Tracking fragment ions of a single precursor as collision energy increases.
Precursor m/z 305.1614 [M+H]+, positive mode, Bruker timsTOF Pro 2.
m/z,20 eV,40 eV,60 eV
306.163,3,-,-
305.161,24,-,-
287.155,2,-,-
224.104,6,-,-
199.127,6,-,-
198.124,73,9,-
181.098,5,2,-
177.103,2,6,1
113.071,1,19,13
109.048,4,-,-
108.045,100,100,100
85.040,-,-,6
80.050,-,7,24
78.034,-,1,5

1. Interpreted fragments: 198.124 C9H16N3O2+; 113.071 C5H9N2O+; 108.045 C6H6NO+; 80.050 C5H6N+
2. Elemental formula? C15H20N4O3
3. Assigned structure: CCn1cc(OC2COCC2NC(=O)c2[nH]ccc2C)cn1
4. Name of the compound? N-[(3S,4S)-4-[(1-ethyl-1H-pyrazol-4-yl)oxy]oxolan-3-yl]-3-methyl-1H-pyrrole-2-carboxamide
